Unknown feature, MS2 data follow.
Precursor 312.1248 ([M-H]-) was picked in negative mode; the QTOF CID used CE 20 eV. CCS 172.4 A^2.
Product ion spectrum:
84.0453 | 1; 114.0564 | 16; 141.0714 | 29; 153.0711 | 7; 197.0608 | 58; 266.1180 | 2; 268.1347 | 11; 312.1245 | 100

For [M-H]- the neutral molecule weighs 312.1248 + 1.0073 = 313.1321.
For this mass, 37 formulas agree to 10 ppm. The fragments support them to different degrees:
C11H19N7O2S -0.1 ppm, 100%
C18H19NO4 +2.1 ppm, 100%
C8H17F2N7O4 +3.4 ppm, 100%
C10H23N3O6S +4.2 ppm, 100%
Result: C18H19NO4 (+2.1 ppm, RDBE 10). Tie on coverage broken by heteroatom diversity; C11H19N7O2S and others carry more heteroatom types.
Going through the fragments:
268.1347 C17H18NO2-, loss of carbon dioxide (CO2)
197.0608 C13H9O2-, loss of C5H9NO2
153.0711 C12H9-, loss of C6H9NO4
141.0714 C11H9-, loss of C7H9NO4
114.0564 C5H8NO2-, loss of C13H10O2
All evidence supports C18H19NO4 with the connectivity O=C(O)C(Cc1cccc2ccccc12)NC(=O)C1CCCO1.
